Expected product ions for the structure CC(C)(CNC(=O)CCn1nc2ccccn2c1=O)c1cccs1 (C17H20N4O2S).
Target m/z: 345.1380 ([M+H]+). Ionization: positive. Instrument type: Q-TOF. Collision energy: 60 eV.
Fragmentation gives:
{"peak_list": {"78.035": [0.07, "C5H4N+"],"93.046": 0.14,"94.053": 0.06,"97.012": 0.15,"111.027": [0.02, "C6H7S+"],"136.051": [1.00, "C6H6N3O+"],"148.051": [0.08, "C7H6N3O+"]}}
Ion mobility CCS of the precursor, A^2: 182.1
